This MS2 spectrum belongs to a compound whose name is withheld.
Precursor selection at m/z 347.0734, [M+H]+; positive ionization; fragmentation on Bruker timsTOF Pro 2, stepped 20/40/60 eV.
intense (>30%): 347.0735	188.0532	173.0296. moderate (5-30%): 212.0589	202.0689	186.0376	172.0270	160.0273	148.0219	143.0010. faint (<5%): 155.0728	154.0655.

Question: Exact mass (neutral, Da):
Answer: 346.0655
Question: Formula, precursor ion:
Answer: C16H16ClN4OS+
Question: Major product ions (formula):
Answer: 212.0589 C9H11ClN3O+; 188.0532 C11H10NS+; 186.0376 C11H8NS+; 173.0296 C10H7NS+; 172.0270 C6H7ClN3O+; 160.0273 C5H7ClN3O+; 148.0219 C8H6NS+; 143.0010 C5H4ClN2O+
Question: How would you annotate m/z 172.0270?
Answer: C6H7ClN3O+
Question: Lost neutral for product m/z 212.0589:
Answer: C7H5NS
Question: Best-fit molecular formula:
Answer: C16H15ClN4OS
Question: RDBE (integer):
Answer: 11
Question: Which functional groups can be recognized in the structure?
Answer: methoxy, aniline nitrogen, benzene ring, pyrrolidine, thiazole, pyrimidine, aryl chloride
Question: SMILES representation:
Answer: COc1ncc(Cl)c(N2CCCC2c2nc3ccccc3s2)n1
